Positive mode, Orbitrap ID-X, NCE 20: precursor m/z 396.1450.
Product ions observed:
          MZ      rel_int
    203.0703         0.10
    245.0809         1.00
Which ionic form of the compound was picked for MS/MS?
[M+H]+
Suggest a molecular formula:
C22H21NO6
What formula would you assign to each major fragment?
245.0809 C14H13O4+; 203.0703 C12H11O3+
Based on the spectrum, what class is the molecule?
Carboxylic acids and derivatives
Which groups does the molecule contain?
carboxylic acid, amide, methoxy, benzene ring
Structure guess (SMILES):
COc1ccc2c(C)c(CCC(=O)NC(C(=O)O)c3ccccc3)c(=O)oc2c1
Compound:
2-[3-(7-METHOXY-4-METHYL-2-OXO-2H-CHROMEN-3-YL)PROPANAMIDO]-2-PHENYLACETIC ACID
